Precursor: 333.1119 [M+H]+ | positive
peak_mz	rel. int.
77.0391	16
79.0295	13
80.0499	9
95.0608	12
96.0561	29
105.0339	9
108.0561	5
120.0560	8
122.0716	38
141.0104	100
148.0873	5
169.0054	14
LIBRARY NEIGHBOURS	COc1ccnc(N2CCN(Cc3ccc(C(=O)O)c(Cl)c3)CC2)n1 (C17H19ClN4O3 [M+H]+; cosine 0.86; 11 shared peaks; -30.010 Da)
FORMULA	C16H17ClN4O2
PRECURSOR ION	C16H18ClN4O2+
DIAGNOSTIC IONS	105.0339 = benzoyl; 77.0391 = phenyl
NAME	2-chloro-4-{[4-(pyrimidin-2-yl)piperazin-1-yl]methyl}benzoic acid
SMILES	O=C(O)c1ccc(CN2CCN(c3ncccn3)CC2)cc1Cl
INSTRUMENT	Bruker timsTOF Pro 2
COLLISION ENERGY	60 eV
CCS	183.6
